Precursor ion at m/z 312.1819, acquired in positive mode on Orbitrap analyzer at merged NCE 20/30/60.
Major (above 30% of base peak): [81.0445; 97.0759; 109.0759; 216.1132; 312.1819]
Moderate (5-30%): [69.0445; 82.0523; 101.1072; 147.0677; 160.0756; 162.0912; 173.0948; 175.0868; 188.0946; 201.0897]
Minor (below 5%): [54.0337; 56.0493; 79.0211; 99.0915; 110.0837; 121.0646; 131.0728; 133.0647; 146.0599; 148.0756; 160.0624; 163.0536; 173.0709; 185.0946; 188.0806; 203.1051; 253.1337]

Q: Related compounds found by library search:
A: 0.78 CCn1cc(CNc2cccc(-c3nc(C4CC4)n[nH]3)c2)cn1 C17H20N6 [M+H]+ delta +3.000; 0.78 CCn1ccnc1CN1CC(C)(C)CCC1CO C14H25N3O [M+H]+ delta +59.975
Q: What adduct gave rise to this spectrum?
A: [M+H]+
Q: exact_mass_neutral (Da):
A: 311.1746
Q: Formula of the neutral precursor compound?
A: C17H21N5O
Q: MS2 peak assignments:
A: 216.1132 C12H14N3O+, 201.0897 C11H11N3O+, 188.0946 C11H12N2O+, 173.0948 C10H11N3+, 109.0759 C6H9N2+, 97.0759 C5H9N2+, 81.0445 C4H5N2+, 69.0445 C3H5N2+
Q: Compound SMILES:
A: CCn1ccnc1CNc1ncc(-c2ccc(OC)cc2)n1C
